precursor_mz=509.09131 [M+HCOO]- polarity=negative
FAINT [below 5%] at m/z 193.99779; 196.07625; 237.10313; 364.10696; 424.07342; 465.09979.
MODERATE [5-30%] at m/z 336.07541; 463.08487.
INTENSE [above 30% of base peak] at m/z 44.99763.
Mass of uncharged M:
464.0930
Which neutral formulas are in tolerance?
C21H16F4N4O2S (+0.2 ppm), C13H21FN2O15 (+1.1 ppm), C12H26Cl2N8O3S2 (-3.3 ppm); 204 CHNOPSFCl formulas within 5 ppm
Suggest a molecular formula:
C21H16F4N4O2S
Equivalents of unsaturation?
14
Chemical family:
Imidazolidines
Identity:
Enzalutamide
What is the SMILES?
CNC(=O)c1ccc(N2C(=S)N(c3ccc(C#N)c(C(F)(F)F)c3)C(=O)C2(C)C)cc1F
Instrument:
Orbitrap ID-X
Energy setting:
NCE 15
